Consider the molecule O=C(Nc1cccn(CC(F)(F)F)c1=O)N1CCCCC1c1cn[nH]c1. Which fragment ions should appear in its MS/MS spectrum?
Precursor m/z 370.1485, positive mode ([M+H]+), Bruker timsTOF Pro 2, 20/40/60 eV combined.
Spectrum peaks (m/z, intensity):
Major, > 30 %: 178.0982, 193.0589
Moderate, 5–30 %: 81.0447, 107.0606, 135.0919, 152.1189, 173.0525, 219.0381
Minor, ≤ 5 %: 80.0493, 84.0807, 133.0761, 153.0459, 163.0483, 199.0315, 370.1489
Collision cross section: 181.0
